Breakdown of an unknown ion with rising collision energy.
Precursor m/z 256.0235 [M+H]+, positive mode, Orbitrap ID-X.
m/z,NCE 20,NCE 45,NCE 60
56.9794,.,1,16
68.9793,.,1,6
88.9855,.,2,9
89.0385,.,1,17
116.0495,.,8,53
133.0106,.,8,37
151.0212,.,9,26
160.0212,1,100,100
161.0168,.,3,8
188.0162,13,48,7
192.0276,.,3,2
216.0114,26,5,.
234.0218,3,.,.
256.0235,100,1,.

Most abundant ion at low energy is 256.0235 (C11H8F2NO2S+); at high energy it is 160.0212 (C9H6NS+).
From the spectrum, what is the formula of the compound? C11H7F2NO2S. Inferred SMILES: O=C(O)c1sc(-c2ccccc2)nc1C(F)F.
